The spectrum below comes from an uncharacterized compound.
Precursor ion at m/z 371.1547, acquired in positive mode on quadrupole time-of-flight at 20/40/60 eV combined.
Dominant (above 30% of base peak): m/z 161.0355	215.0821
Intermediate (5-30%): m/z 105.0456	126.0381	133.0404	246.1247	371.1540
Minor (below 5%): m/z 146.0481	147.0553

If [M+H]+ is correct, the neutral compound is 371.1547 - 1.0073 = 370.1474 Da.
91 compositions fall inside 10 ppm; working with C19H22N4O2S (+2.9 ppm; RDBE 11).
Fragment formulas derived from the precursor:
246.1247 C13H16N3O2+, loss of C6H7NS
215.0821 C12H11N2O2+, loss of C7H12N2S
161.0355 C8H5N2O2+, loss of C11H18N2S
133.0404 C7H5N2O+, loss of C12H18N2OS
126.0381 C6H8NS+, loss of C13H15N3O2
Pieces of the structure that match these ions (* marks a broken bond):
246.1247 *N(C)C(=O)c1ccc2c(c1)[nH]c(=O)n2CC1CC1
215.0821 *C(=O)c1ccc2c(c1)[nH]c(=O)n2CC1CC1
161.0355 *C(=O)c1ccc2c(c1)[nH]c(=O)n2*
133.0404 *c1ccc2c(c1)[nH]c(=O)n2*
The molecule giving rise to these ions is Cc1csc(CCN(C)C(=O)c2ccc3c(c2)[nH]c(=O)n3CC2CC2)n1 (C19H22N4O2S).
